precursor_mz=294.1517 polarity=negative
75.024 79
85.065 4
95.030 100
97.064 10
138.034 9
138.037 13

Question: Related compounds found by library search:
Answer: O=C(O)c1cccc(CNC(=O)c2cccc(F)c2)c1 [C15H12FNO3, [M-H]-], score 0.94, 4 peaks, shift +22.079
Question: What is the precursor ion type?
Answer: [M-H]-
Question: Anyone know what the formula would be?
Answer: C16H22FNO3
Question: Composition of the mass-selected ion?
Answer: C16H21FNO3-
Question: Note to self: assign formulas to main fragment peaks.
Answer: 138.037 C7H5FNO-; 97.064 C6H9O-; 95.030 C6H4F-; 85.065 C5H9O-; 75.024 C6H3-
Question: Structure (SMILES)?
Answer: CC(C)(CNC(=O)c1cccc(F)c1)C1(O)CCOCC1
Question: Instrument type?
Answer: Bruker timsTOF Pro 2
Question: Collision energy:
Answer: 60 eV
Question: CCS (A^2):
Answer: 170.6
